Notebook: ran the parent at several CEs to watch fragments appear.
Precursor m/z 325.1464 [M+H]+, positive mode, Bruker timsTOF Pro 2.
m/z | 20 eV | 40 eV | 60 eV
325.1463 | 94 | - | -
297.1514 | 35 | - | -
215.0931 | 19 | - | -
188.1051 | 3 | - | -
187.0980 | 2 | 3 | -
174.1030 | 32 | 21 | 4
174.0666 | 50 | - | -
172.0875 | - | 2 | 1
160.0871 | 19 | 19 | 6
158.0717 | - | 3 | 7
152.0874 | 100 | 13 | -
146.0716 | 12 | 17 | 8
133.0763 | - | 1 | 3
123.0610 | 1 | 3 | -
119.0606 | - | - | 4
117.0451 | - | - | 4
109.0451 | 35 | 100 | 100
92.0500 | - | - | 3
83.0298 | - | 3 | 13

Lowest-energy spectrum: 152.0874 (C9H11FN+) on top. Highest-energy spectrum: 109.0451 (C7H6F+) on top.
- Determine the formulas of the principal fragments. 297.1514 C17H18FN4+, 215.0931 C11H11N4O+, 174.1030 C10H12N3+, 174.0666 C9H8N3O+, 160.0871 C9H10N3+, 152.0874 C9H11FN+, 146.0716 C8H8N3+, 109.0451 C7H6F+
- Molecular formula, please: C18H17FN4O
- SMILES: Cc1ccnc(N2CCN(Cc3cccc(F)c3)C(=O)C2)c1C#N
